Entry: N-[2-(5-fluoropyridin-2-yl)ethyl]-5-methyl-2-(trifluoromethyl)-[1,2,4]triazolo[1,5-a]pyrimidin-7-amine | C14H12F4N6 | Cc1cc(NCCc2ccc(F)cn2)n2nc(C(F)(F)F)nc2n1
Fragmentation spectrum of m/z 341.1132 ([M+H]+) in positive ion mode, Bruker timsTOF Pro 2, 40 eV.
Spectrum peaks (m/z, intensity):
peak_mz  height  ion
230.066  6  C8H7F3N5+
124.057  100  C7H7FN+
96.025  5  C5H3FN+
